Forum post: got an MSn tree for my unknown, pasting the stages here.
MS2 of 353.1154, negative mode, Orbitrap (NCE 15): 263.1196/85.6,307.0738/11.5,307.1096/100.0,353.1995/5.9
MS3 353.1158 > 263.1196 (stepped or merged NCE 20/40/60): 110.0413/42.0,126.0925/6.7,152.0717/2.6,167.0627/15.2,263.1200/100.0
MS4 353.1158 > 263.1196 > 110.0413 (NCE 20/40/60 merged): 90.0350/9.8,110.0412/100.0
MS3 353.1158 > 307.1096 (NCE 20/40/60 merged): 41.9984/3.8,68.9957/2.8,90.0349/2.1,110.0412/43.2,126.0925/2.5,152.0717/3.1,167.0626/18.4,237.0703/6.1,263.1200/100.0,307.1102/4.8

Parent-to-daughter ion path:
C16H18FN2O6- -(C2H2O4)-> C14H16FN2O2- -(C8H11NO2)-> C6H5FN-
C16H18FN2O6- -(CH2O2)-> C15H16FN2O4-
1. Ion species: [M+HCOO]-
2. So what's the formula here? C15H17FN2O4
3. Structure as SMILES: c1cc(F)c(C(=O)O)cc1NC(=O)CN1CCCCCC1=O
